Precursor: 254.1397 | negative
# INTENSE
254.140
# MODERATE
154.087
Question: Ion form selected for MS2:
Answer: [M-H]-
Question: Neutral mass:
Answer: 255.1471
Question: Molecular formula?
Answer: C13H21NO4
Question: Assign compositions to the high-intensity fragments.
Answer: 154.087 C8H12NO2-
Question: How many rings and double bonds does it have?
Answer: 4
Question: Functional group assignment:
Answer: carboxylic acid, carbamate, piperidine, pyrrolidine
Question: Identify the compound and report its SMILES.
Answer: CC(C)(C)OC(=O)N1C2CCC1CC(C(=O)O)C2
Question: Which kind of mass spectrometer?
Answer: Orbitrap ID-X
Question: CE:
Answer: 20% (normalized)
